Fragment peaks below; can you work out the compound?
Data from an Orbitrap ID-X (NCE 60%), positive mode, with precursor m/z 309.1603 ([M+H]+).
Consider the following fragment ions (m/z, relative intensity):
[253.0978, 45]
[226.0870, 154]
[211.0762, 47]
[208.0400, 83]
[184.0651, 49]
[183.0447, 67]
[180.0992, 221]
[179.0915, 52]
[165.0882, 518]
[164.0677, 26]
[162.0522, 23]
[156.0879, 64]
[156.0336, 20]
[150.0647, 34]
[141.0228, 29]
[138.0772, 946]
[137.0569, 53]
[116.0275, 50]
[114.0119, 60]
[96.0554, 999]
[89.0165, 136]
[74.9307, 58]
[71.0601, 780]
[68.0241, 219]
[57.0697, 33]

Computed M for [M+H]+: 309.1603 - 1.0073 = 308.1530
Filtering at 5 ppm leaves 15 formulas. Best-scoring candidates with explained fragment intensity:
C12H20N8S -0.5 ppm, 97%
C10H22FN6O2P +1.4 ppm, 70%
C9H18F2N8O2 +3.1 ppm, 64%
C9H21FN8OS -4.2 ppm, 71%
C14H21ClN6 +4.5 ppm, 75%
A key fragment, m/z 208.0400, matches C6H6N7S+ derived from C12H20N8S and has no counterpart in C14H21ClN6.
C12H20N8S is favoured by the fragmentation data (-0.5 ppm; RDBE 7).
With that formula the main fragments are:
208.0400 C6H6N7S+, loss of C6H15N
138.0772 C5H8N5+, loss of C7H13N3S
116.0275 C3H6N3S+, loss of C9H15N5
114.0119 C3H4N3S+, loss of C9H17N5
68.0241 C2H2N3+, loss of C10H19N5S
Bond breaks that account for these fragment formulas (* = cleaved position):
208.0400 *Nc1nc(*)nc(-n2cnc(SC)n2)n1
138.0772 *Nc1nc(*)nc(N(C)C)n1
116.0275 *n1cnc(SC)n1
114.0119 *n1cnc(SC)n1
Best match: N4-(BUTAN-2-YL)-N2,N2-DIMETHYL-6-[3-(METHYLSULFANYL)-1H-1,2,4-TRIAZOL-1-YL]-1,3,5-TRIAZINE-2,4-DIAMINE (C12H20N8S), SMILES CCC(C)Nc1nc(N(C)C)nc(-n2cnc(SC)n2)n1
